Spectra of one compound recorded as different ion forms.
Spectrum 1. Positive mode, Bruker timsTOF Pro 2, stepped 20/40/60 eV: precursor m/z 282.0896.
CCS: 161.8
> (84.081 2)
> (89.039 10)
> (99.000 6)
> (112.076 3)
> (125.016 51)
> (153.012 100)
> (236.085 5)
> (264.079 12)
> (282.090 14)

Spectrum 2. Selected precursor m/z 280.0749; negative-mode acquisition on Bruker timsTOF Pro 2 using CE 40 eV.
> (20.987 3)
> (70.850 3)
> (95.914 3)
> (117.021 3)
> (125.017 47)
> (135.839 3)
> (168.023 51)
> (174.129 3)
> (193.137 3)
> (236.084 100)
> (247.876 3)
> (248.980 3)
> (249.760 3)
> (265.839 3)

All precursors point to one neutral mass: 281.0823 from 282.0896 as [M+H]+; 281.0822 from 280.0749 as [M-H]-.
Q: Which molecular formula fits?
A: C14H16ClNO3
Q: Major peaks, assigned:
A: from the [M-H]- precursor, 236.084 C13H15ClNO-; 168.023 C8H7ClNO-; 125.017 C7H6Cl-
Q: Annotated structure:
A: C1CC(C(=O)O)CN(C(=O)c2ccc(C)c(Cl)c2)C1
